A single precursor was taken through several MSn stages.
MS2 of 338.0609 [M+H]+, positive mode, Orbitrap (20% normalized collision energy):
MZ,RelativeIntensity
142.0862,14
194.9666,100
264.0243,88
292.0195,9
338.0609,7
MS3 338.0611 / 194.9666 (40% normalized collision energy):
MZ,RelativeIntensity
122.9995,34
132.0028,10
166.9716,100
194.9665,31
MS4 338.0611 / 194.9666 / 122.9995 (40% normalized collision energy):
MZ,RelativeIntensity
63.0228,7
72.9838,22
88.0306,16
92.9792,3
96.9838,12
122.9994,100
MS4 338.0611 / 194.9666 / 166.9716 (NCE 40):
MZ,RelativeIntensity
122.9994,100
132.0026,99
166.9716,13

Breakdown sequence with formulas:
C16H17ClNO3S+, minus C7H13NO2 gives C9H4ClOS+, minus CO gives C8H4ClS+
FORMULA: C16H16ClNO3S
NAME: ethyl 1-[(3-chloro-1-benzothien-2-yl)carbonyl]-2-pyrrolidinecarboxylate
SMILES: c1ccc2sc(C(=O)N3CCCC3C(=O)OCC)c(Cl)c2c1
